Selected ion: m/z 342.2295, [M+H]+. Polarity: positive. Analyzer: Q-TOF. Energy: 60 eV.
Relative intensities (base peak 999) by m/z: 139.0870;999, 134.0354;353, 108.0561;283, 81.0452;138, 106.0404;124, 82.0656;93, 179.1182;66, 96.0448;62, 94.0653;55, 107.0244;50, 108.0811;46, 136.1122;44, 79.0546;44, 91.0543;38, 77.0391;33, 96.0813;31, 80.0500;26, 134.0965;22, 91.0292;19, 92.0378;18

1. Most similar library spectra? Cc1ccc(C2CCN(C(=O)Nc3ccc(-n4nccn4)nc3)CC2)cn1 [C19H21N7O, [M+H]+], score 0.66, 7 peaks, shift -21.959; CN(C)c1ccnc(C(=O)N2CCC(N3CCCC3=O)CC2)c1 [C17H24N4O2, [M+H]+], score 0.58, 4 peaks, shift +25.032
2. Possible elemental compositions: C19H27N5O (+1.9 ppm), C15H32FNO6 (+2.5 ppm), C18H31NO5 (+5.9 ppm); 18 CHNOPSFCl formulas within 10 ppm
3. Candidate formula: C19H27N5O
4. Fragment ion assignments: 139.0870 C7H11N2O+; 134.0354 C6H4N3O+; 108.0561 C5H6N3+
5. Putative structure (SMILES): C#CCCN1CCC(NC(=O)Nc2cc(C#N)cn2C(C)(C)C)CC1
